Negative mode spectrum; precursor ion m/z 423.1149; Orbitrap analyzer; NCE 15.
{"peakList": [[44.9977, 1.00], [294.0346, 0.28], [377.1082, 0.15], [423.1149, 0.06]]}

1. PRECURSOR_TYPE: [M+HCOO]-
2. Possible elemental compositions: C17H16F6N2O (0.0 ppm), C14H20F2N4O4S (-1.7 ppm), C14H26ClF2O5P (-2.0 ppm), C15H21F6O2P (-4.3 ppm), C23H20FO2P (-4.8 ppm); 69 CHNOPSFCl formulas within 5 ppm
3. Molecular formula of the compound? C17H16F6N2O
4. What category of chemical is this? 4-quinolinemethanols
5. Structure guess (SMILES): C1CCCNC1C(O)c1cc(C(F)(F)F)nc2c(C(F)(F)F)cccc12
6. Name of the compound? mefloquine
